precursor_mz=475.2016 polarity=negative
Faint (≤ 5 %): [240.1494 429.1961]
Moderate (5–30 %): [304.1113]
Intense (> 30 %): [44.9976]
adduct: [M+HCOO]-
formula: C22H30N4O3S
precursor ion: C23H31N4O5S-
fragments: 429.1961 C22H29N4O3S-, 304.1113 C15H18N3O2S-
neutral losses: CH2O2 (formic acid from the adduct) to 429.1961
smiles: CC1=C(c2ccccc2)S(=O)(=O)N=C1N1CCCN(C(=O)NC2CCCCC2)CC1
name: N-CYCLOHEXYL-4-(4-METHYL-1,1-DIOXIDO-5-PHENYL-3-ISOTHIAZOLYL)-1,4-DIAZEPANE-1-CARBOXAMIDE
instrument: Orbitrap ID-X
collision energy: NCE 20%
